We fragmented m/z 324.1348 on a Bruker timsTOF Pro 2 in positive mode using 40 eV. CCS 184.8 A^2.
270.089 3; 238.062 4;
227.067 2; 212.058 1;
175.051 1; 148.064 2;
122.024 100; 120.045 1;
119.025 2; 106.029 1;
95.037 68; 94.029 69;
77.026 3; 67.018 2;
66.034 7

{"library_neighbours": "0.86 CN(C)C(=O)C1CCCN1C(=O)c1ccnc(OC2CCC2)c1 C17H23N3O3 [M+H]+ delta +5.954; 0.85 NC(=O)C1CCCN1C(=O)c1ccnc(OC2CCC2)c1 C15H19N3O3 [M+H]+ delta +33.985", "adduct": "[M+H]+", "neutral_mass": "323.1270", "candidate_formulas": "C18H17N3O3 (+1.6 ppm), C15H18FN3O4 (-1.9 ppm), C11H14FN9O2 (+6.4 ppm); 43 CHNOPSFCl formulas within 10 ppm", "formula": "C18H17N3O3", "smiles": "COc1ccccc1-c1noc(-c2ccnc(OC3CCC3)c2)n1", "name": "2-cyclobutoxy-4-[3-(2-methoxyphenyl)-1,2,4-oxadiazol-5-yl]pyridine"}
